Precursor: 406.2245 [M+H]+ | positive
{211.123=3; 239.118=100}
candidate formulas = C23H27N5O2 (+1.8 ppm), C15H28F5N5O2 (+2.2 ppm), C20H31N5O2S (-6.5 ppm), C11H33FN9O2PS (-6.7 ppm), C16H34ClF2N3O4 (-8.3 ppm); 66 CHNOPSFCl formulas within 10 ppm
formula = C23H27N5O2
smiles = Cc1noc(C2CCCN(C(=O)c3nn(-c4ccccc4)c4c3CCCCC4)C2)n1
instrument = Bruker timsTOF Pro 2
collision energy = 40 eV
ccs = 196.7
